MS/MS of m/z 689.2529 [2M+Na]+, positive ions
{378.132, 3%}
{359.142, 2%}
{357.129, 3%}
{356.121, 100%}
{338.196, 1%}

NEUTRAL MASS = 333.1311
FORMULA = C17H20FN3OS
INSTRUMENT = Bruker timsTOF Pro 2
COLLISION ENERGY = 20 eV
CCS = 254.1
